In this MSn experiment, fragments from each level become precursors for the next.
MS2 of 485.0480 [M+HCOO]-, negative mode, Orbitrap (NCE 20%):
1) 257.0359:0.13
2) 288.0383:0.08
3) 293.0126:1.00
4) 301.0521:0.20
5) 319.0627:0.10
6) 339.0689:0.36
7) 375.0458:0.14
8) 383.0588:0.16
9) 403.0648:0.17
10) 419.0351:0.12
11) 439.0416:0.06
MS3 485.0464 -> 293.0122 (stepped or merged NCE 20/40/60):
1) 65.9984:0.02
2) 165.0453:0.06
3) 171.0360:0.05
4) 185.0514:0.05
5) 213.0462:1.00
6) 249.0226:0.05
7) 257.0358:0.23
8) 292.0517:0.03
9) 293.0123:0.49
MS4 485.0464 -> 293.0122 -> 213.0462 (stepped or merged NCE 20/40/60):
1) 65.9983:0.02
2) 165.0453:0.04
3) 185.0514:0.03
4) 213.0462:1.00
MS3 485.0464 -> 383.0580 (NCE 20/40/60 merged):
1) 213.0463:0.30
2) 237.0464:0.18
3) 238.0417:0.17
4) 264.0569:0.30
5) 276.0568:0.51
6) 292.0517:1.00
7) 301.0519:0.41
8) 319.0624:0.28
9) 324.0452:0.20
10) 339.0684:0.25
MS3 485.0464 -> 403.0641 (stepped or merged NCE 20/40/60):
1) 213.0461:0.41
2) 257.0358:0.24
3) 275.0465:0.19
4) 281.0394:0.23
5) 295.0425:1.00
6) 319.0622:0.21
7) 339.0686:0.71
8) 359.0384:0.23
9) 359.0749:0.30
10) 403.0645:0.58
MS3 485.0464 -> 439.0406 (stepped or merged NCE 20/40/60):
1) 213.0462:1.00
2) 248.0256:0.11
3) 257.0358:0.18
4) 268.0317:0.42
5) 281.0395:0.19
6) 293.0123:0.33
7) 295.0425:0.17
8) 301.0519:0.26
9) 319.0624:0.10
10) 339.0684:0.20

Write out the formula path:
C19H13ClF3N4O6- -(CH3ClO2)-> C18H10F3N4O4-
C19H13ClF3N4O6- -(CH2O2)-> C18H11ClF3N4O4-
{"formula": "C18H12ClF3N4O4", "smiles": "Nc1nc(-n2cc(C(=O)O)c(=O)c3cc(F)c(N4CC(O)C4)c(Cl)c32)c(F)cc1F", "name": "Delafloxacin"}
